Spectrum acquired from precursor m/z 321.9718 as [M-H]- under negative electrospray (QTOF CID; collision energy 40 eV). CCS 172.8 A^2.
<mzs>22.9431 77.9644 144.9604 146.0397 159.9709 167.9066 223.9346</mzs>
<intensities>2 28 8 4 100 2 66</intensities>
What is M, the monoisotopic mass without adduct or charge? 322.9786. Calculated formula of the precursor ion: C11H10Cl2NO4S-. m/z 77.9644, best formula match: NO2S-. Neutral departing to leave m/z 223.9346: C5H6O2. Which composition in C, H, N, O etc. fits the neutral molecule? C11H11Cl2NO4S. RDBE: 6. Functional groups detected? carboxylic acid, sulfonamide, benzene ring, aryl chloride. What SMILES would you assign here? c1(Cl)ccc(S(=O)(=O)NC2CC(C(=O)O)C2)c(Cl)c1. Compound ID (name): 3-(2,4-dichlorobenzenesulfonamido)cyclobutane-1-carboxylic acid.
